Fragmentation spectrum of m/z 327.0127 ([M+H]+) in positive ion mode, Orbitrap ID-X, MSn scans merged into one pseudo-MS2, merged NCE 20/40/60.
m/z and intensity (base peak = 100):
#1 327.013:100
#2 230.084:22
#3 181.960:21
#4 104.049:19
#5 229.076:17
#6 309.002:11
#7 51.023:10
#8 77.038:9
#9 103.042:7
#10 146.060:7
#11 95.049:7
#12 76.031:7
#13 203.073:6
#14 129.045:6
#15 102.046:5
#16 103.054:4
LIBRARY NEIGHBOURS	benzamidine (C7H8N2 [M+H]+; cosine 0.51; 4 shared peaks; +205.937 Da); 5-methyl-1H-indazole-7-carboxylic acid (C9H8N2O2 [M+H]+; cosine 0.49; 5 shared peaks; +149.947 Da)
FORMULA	C16H11BrN2O
PRECURSOR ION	C16H12BrN2O+
FRAGMENTS	309.002 C16H10BrN2+; 230.084 C16H10N2+; 229.076 C16H9N2+; 77.038 C6H5+; 76.031 C6H4+
DIAGNOSTIC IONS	77.038 = phenyl
GROUPS	benzene ring; pyrimidine; aryl bromide
SMILES	O=c1nc(-c2ccccc2)cc(-c2ccc(Br)cc2)[nH]1
